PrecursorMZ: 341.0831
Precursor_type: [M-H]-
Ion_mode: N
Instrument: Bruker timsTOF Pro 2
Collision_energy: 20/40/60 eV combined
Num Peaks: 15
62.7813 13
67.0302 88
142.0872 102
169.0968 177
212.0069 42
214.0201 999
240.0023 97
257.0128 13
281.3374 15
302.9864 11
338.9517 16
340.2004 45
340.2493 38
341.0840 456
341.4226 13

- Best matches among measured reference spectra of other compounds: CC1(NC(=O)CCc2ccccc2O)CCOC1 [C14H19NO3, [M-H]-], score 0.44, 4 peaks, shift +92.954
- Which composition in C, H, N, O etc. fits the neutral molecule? C16H20Cl2N2O2
- Main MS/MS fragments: 214.0201 C10H10Cl2N-; 169.0968 C8H13N2O2-; 142.0872 C7H12NO2-; 67.0302 C3H3N2-
- What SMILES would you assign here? CC1OCCC1NC(=O)NC1CC(c2ccc(Cl)c(Cl)c2)C1
